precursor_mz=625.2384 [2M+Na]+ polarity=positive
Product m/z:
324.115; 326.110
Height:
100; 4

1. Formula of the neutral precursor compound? C16H19N3OS
2. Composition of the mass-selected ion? C32H38N6NaO2S2+
3. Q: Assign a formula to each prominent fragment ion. 324.115 C16H19N3NaOS+
4. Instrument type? Bruker timsTOF Pro 2
5. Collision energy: 60 eV
6. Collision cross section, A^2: 225.4
